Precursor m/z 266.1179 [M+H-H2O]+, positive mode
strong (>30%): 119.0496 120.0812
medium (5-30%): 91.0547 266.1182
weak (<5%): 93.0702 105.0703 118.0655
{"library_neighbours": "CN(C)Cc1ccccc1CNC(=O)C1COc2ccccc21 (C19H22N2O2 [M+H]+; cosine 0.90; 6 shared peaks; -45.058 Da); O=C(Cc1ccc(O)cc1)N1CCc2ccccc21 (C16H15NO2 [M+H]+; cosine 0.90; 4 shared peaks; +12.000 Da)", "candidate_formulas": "C17H17NO3 (+1.2 ppm), C12H18ClN5O (+4.2 ppm), C7H18FN7O2S (-5.2 ppm); 26 CHNOPSFCl formulas within 10 ppm", "formula": "C17H17NO3", "fragments": "120.0812 C8H10N+, 119.0496 C8H7O+, 91.0547 C7H7+", "diagnostic_ions": "91.0547 = benzyl/tropylium", "name": "N-{[2-(hydroxymethyl)phenyl]methyl}-2,3-dihydro-1-benzofuran-3-carboxamide", "smiles": "O=C(NCc1ccccc1CO)C1COc2ccccc21", "instrument": "Bruker timsTOF Pro 2", "collision_energy": "20 eV", "ccs": "160.1"}
